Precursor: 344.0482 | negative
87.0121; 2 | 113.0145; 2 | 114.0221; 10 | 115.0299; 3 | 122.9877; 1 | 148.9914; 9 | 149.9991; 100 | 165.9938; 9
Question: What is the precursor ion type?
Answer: [M-H]-
Question: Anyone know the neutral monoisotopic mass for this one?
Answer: 345.0550
Question: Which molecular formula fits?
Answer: C13H16ClN3O4S
Question: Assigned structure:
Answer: CN(C1(CO)CCOC1)S(=O)(=O)c1c[nH]c2ncc(Cl)cc12
Question: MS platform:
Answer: Bruker timsTOF Pro 2
Question: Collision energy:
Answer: 60 eV
Question: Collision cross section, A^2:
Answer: 170.5
